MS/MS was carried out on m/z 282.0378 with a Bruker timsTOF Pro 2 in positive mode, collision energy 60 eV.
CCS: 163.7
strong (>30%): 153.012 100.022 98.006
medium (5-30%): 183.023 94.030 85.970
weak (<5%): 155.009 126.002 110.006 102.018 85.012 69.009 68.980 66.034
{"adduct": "[M+H]+", "neutral_mass": "281.0293", "formula": "C11H11N3O2S2", "fragments": "153.012 C6H5N2OS+, 100.022 C4H6NS+, 98.006 C4H4NS+", "groups": "amide, thiazole", "smiles": "Cc1ncc(C(=O)Nc2nc3c(s2)COCC3)s1", "name": "2-methyl-N-{4H,6H,7H-pyrano[4,3-d][1,3]thiazol-2-yl}-1,3-thiazole-5-carboxamide"}
